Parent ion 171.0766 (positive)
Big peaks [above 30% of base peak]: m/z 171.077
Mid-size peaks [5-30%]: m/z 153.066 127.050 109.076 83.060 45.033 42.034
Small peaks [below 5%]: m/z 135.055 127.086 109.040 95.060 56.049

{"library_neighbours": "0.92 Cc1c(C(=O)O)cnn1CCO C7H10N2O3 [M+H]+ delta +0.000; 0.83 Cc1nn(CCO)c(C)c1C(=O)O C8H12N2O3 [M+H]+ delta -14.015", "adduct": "[M+H]+", "candidate_formulas": "C7H10N2O3 (+1.1 ppm), C5H12F2N2S (+2.3 ppm)", "formula": "C7H10N2O3", "fragments": "153.066 C7H9N2O2+, 127.050 C5H7N2O2+, 45.033 C2H5O+", "smiles": "Cc1nn(CCO)cc1C(=O)O", "instrument": "Orbitrap ID-X, MSn scans merged into one pseudo-MS2", "collision_energy": "stepped or merged NCE 15/20/30/40/60"}
